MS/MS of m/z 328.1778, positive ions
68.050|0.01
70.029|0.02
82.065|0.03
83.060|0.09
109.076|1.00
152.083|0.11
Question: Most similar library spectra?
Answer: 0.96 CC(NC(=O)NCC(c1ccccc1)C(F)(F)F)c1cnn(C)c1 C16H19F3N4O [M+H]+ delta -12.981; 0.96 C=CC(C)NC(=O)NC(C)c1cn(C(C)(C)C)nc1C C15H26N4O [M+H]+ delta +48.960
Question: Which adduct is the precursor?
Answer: [M+H]+
Question: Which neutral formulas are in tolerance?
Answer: C17H21N5O2 (+3.1 ppm), C13H29NO6S (-3.2 ppm), C17H29NOS2 (+4.5 ppm); 29 CHNOPSFCl formulas within 10 ppm
Question: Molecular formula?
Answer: C17H21N5O2
Question: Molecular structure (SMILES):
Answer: c1cc(CC#N)ccc1OCCNC(=O)NC(C)c1cnn(C)c1
Question: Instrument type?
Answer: Bruker timsTOF Pro 2
Question: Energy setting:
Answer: 40 eV
Question: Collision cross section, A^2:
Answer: 170.7
